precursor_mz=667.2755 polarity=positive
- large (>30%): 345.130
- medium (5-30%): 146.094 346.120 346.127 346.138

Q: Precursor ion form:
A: [2M+Na]+
Q: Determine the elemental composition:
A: C18H18N4O2
Q: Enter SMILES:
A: Cc1cccc(C)c1NC(=O)CNC(=O)c1ccc2[nH]ncc2c1
Q: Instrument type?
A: Bruker timsTOF Pro 2
Q: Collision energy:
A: 40 eV
Q: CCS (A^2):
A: 257.1
